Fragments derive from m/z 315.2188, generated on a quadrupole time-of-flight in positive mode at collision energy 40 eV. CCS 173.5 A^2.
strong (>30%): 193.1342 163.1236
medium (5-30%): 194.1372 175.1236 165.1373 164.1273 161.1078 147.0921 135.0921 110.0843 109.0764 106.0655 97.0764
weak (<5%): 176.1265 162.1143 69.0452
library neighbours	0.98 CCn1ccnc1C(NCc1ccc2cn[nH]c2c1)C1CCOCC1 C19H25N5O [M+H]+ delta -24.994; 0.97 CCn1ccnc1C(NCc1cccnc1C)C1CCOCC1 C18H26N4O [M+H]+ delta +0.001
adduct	[M+H]+
formula	C18H26N4O
fragments	193.1342 C11H17N2O+; 163.1236 C10H15N2+; 106.0655 C7H8N+
name	[(1-ethyl-1H-imidazol-2-yl)(oxan-4-yl)methyl][(4-methylpyridin-3-yl)methyl]amine
smiles	CCn1ccnc1C(NCc1cnccc1C)C1CCOCC1
